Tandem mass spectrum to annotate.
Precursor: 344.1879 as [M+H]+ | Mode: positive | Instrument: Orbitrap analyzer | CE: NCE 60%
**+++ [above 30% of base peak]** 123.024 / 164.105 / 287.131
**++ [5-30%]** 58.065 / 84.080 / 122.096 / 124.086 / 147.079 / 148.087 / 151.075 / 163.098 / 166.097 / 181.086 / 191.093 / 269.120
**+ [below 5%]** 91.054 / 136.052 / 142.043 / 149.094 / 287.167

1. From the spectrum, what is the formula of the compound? C18H22FN5O
2. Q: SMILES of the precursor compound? c1ccc(C(=O)Nc2c(C)nc(N3CCN(C)CC3)nc2C)cc1F
